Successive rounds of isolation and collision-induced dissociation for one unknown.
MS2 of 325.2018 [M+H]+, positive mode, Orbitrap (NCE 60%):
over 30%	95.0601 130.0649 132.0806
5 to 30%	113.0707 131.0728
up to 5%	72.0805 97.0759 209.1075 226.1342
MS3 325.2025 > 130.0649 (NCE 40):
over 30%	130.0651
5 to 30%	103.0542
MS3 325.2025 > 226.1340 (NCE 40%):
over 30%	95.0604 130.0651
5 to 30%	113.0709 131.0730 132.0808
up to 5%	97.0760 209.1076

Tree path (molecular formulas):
C19H25N4O+ -(C10H17N3O)-> C9H8N+
C19H25N4O+ -(C5H9NO)-> C14H16N3+
Formula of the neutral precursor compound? C19H24N4O
Output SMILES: Cc1cc(CN2Cc3ccccc3CC2C(=O)N2CCCC2)n[nH]1
